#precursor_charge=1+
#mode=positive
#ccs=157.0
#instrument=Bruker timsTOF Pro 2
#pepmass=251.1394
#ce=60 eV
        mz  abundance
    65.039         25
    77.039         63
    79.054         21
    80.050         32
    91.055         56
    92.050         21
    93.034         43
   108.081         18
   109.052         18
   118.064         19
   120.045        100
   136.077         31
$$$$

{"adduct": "[M+H]+", "neutral_mass": "250.1317", "candidate_formulas": "C13H18N2O3 (+1.5 ppm), C7H19N6O2P (+5.6 ppm), C12H23ClO3 (-5.8 ppm), C13H18F4 (-9.4 ppm); 10 CHNOPSFCl formulas within 10 ppm", "formula": "C13H18N2O3", "rdbe": "6", "smiles": "COCC(=O)N1CCN(c2ccccc2O)CC1"}
